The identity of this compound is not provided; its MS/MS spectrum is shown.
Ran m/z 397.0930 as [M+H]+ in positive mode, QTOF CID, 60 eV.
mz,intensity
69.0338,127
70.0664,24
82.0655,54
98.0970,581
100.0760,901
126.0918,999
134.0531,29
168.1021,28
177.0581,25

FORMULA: C18H22BrFN2O2
GROUPS: amide, lactam, benzene ring, aryl fluoride, aryl bromide
SMILES: CC(CC(=O)N1CCc2c(Br)ccc(F)c2C1)N1CCCCC1=O
